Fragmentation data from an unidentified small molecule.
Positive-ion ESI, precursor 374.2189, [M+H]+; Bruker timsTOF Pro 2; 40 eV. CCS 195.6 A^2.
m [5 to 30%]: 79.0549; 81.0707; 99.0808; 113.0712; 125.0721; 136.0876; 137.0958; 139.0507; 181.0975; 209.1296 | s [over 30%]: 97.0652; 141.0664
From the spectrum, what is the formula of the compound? C19H27N5O3
Enter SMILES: Cc1cc(CNC(=O)c2c(C)nn(C)c2OCC2CCCCO2)nc(C)n1
